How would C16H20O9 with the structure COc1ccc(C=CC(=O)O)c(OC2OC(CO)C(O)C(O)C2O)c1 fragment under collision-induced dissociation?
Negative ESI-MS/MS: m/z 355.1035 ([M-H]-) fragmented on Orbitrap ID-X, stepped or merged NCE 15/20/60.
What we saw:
strong (>30%): 134.0370 [C8H6O2-] 193.0500 [C10H9O4-]
medium (5-30%): 59.0135 [C2H3O2-] 149.0605 [C9H9O2-] 355.1009 [C16H19O9-]
weak (<5%): 71.0136 [C3H3O2-] 89.0242 [C3H5O3-] 101.0242 [C4H5O3-] 119.0348 [C4H7O4-] 133.0292 [C8H5O2-]
